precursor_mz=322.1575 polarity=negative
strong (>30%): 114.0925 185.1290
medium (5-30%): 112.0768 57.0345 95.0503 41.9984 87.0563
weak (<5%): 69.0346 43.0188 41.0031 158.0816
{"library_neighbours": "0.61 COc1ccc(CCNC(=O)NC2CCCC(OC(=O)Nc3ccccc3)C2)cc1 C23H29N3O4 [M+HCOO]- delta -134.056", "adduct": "[M-H]-", "formula": "C16H22FN3O3", "name": "3-(3-Ethylureido)cyclohexyl (4-fluorophenyl)carbamate", "smiles": "CCNC(=O)NC1CCCC(OC(=O)Nc2ccc(F)cc2)C1", "instrument": "Orbitrap ID-X, MSn scans merged into one pseudo-MS2", "collision_energy": "NCE 15/20/40/60 merged"}
